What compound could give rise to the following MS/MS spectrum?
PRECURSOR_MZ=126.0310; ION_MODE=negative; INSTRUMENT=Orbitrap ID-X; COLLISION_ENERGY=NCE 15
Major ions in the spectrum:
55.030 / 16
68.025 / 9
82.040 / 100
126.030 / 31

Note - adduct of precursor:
[M-H]-
Losses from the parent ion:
CO2 (carbon dioxide) to 82.040
Formula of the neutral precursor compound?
C4H5N3O2
Report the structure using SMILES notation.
O=C(O)Cn1cncn1
Can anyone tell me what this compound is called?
Azole-TP 1,2,4 triazole acetic acid
